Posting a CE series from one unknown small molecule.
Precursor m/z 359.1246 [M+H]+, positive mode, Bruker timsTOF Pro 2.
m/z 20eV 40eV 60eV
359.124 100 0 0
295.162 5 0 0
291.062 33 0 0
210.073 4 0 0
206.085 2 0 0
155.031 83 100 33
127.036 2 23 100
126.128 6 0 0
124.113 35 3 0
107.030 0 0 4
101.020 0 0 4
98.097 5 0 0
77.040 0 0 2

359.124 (C16H21F2N2O3S+) rules the low-energy spectrum, and 127.036 (C7H5F2+) rules the high-energy one.
{"fragments": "291.062 C11H13F2N2O3S+, 155.031 C8H5F2O+, 127.036 C7H5F2+", "formula": "C16H20F2N2O3S", "smiles": "O=C(c1ccc(C(F)F)cc1)N1CC(S(=O)(=O)NC2CCCC2)C1"}
